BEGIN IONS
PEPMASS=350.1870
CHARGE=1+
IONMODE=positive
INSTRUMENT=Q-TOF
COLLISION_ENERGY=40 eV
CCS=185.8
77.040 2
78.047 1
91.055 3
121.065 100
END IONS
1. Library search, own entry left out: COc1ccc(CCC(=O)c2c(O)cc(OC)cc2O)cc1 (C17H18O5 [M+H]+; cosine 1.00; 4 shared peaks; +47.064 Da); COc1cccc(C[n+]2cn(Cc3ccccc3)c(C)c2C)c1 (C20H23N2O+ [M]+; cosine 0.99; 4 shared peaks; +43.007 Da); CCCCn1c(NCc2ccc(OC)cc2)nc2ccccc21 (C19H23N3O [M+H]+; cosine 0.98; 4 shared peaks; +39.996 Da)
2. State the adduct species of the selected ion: [M+H]+
3. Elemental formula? C21H23N3O2
4. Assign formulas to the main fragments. 121.065 C8H9O+
5. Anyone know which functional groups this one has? methoxy, tertiary amine, benzene ring, pyridine, pyrimidine
6. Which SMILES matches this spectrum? C=CCN(Cc1ccc(OC)cc1)Cc1cc(=O)n2cc(C)ccc2n1
